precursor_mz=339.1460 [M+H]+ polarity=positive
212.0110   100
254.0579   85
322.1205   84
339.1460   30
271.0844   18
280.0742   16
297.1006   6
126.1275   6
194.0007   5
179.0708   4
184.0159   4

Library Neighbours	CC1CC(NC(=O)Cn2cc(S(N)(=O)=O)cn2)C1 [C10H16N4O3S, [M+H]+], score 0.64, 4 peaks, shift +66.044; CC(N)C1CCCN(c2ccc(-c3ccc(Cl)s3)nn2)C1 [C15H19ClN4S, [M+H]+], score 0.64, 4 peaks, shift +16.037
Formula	C17H23ClN2O3
Fragments	322.1205 C17H21ClNO3+, 297.1006 C14H18ClN2O3+, 280.0742 C14H15ClNO3+, 271.0844 C12H16ClN2O3+, 254.0579 C12H13ClNO3+, 212.0110 C9H7ClNO3+, 194.0007 C9H5ClNO2+, 126.1275 C8H16N+
Neutral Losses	H3N (ammonia) to 322.1205; C3H6 (propene) to 297.1006
Smiles	CC(C)N(C(=O)COc1ccc(Cl)cc1C(N)=O)C1CCCC1
Instrument	Orbitrap ID-X
Collision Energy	NCE 20%
